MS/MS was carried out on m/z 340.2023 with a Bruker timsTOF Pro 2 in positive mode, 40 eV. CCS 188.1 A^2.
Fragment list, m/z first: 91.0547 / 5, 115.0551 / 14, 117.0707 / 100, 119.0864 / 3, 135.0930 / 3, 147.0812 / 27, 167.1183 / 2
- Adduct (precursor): [M+H]+
- Formula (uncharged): C20H25N3O2
- SMILES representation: Cc1nn(Cc2cccc3c2CCOC3)c(C)c1C1CCCC(=O)N1
